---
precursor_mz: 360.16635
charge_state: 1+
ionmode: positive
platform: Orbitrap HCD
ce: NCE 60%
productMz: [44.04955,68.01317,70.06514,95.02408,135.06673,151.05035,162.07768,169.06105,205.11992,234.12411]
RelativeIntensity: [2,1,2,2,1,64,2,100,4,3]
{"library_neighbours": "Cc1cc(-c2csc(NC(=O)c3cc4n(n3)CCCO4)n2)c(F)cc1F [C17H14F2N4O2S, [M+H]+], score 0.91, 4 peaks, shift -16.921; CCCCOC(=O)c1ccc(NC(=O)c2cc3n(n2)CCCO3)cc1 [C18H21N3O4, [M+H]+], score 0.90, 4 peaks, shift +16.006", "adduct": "[M+H]+", "candidate_formulas": "C17H21N5O4 (-0.8 ppm), C16H29Cl2F2NO (-1.0 ppm), C12H24F3N5O2S (-3.4 ppm); 30 CHNOPSFCl formulas within 5 ppm", "formula": "C17H21N5O4", "smiles": "COc1cncc(OC2CCCN(C(=O)c3cc4n(n3)CCCO4)C2)n1"}
